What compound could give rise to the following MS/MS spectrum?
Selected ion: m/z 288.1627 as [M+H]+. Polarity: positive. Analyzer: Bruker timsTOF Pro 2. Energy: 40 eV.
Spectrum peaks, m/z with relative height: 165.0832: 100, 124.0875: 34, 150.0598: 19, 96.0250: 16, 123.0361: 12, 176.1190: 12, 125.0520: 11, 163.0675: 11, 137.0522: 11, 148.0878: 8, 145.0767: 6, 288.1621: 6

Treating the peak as [M+H]+ leaves a neutral of 288.1627 - 1.0073 = 287.1554 Da.
Of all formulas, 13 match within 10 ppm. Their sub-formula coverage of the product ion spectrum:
C14H25NO3S -0.3 ppm, 71%
C12H19F2N5O -1.2 ppm, 93%
C15H18FN5 +2.8 ppm, 100%
C7H22FN7O2S +5.1 ppm, 62%
C12H22FN5S -9.0 ppm, 93%
Looks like C15H18FN5 is the answer: fragments fit, +2.8 ppm, RDBE 9.
Diagnostic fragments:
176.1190 C10H14N3+, loss of C5H5FN2
165.0832 C9H10FN2+, loss of C6H9N3
163.0675 C9H8FN2+, loss of C6H11N3
150.0598 C8H7FN2+, loss of C7H12N3
137.0522 C7H6FN2+, loss of C8H13N3
125.0520 C6H6FN2+, loss of C9H13N3
124.0875 C6H10N3+, loss of C9H9FN2
123.0361 C6H4FN2+, loss of C9H15N3
96.0250 C5H3FN+, loss of C10H16N4
These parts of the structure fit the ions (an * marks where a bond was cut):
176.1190 *CCC(C*)Nc1cc(C)nc(C)n1
165.0832 *C1CCN(c2ncccc2F)C1
163.0675 *C1CCN(c2ncccc2F)C1
150.0598 *CCN(C*)c1ncccc1F
Final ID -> Cc1cc(NC2CCN(c3ncccc3F)C2)nc(C)n1 | C15H18FN5
